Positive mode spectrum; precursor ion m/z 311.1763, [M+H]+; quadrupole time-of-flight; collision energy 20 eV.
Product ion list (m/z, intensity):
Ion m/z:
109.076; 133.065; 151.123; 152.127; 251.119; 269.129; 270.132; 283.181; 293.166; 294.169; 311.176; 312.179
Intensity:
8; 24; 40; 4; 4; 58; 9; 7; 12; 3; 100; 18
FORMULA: C19H22N2O2
SMILES: CC(C)N(Cc1ccccn1)C(=O)C1CCc2ccccc2O1
